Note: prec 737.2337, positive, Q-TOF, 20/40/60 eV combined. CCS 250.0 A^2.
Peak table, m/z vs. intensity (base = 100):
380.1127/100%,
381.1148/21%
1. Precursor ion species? [2M+Na]+
2. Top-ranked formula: C20H15N5O2
3. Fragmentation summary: 380.1127 C20H15N5NaO2+
